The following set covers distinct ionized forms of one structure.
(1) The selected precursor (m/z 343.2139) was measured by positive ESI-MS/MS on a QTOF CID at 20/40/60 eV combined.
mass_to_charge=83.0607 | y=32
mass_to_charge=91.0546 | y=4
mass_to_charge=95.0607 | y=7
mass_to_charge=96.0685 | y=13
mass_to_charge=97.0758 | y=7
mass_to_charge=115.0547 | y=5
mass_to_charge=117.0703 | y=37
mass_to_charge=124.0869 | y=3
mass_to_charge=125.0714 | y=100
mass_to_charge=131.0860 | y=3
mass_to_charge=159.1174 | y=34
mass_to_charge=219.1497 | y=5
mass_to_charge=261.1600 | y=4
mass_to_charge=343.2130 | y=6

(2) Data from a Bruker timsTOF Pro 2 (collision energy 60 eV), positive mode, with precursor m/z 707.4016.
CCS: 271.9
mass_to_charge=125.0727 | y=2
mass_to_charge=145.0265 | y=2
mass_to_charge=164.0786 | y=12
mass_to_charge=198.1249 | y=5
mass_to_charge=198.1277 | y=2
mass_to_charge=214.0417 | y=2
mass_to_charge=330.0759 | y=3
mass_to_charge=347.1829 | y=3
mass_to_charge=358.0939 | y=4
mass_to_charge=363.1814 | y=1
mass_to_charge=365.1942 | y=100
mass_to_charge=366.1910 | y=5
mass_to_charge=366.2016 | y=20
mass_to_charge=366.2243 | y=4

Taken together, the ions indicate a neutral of 342.2066 from 343.2139 as [M+H]+; 342.2062 from 707.4016 as [2M+Na]+.
FORMULA: C19H26N4O2
FRAGMENTS: from the [M+H]+ precursor, 159.1174 C12H15+; 125.0714 C6H9N2O+; 117.0703 C9H9+; 96.0685 C5H8N2+; 83.0607 C4H7N2+
SMILES: Cn1cc(C(CO)NC(=O)NC2CCC(C)(C)c3ccccc32)cn1
